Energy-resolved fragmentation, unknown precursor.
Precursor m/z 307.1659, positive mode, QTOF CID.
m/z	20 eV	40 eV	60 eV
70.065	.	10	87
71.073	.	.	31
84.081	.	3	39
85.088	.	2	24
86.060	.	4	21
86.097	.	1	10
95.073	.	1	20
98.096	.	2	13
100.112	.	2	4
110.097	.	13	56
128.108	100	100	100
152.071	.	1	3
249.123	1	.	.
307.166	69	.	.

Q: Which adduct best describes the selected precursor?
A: [M+H]+
Q: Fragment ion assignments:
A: 128.108 C7H14NO+; 110.097 C7H12N+; 98.096 C6H12N+; 95.073 C6H9N+; 86.060 C4H8NO+; 85.088 C5H11N+; 84.081 C5H10N+; 71.073 C4H9N+
Q: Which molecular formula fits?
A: C16H22N2O4
Q: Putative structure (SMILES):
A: c12cc(NC(=O)CN3CC(C)OC(C)C3)ccc1OCCO2
